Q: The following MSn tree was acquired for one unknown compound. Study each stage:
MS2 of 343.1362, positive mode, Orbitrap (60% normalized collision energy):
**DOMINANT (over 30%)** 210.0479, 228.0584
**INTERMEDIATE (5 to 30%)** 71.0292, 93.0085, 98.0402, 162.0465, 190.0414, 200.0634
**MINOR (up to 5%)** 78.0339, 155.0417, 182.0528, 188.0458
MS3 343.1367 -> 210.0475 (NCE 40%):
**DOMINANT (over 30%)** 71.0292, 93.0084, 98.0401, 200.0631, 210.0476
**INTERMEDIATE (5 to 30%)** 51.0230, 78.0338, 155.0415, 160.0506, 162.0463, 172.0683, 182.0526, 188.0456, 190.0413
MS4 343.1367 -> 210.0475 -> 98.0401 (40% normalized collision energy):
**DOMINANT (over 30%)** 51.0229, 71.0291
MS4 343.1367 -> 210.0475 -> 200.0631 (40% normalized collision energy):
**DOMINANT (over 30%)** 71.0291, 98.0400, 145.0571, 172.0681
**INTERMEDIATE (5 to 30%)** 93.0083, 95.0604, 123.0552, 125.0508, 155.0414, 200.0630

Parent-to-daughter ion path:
C18H17F2N4O+ -(C9H11N)-> C9H6F2N3O+
ADDUCT	[M+H]+
FORMULA	C18H16F2N4O
SMILES	Cc1cc(C(F)F)n2ncc(C(=O)N3CCc4ccccc4C3)c2n1
